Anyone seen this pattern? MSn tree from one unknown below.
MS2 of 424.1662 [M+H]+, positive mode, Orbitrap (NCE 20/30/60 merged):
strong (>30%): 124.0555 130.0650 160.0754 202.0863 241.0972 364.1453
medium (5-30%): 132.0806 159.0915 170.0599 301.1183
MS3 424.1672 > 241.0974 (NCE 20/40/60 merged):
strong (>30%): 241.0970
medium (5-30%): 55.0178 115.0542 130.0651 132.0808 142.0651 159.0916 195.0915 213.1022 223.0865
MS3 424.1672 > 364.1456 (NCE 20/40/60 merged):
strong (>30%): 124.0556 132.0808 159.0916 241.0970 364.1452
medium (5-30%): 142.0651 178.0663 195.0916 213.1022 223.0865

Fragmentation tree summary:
C23H23FN3O4+ -(C9H10FNO2)-> C14H13N2O2+
C23H23FN3O4+ -(C2H4O2)-> C21H19FN3O2+
Q: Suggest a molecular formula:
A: C23H22FN3O4
Q: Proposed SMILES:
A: COC(=O)C(Cc1c[nH]c2ccccc12)NC(=O)C1CC(=O)N(c2ccccc2F)C1
Q: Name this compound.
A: EiM08-09419
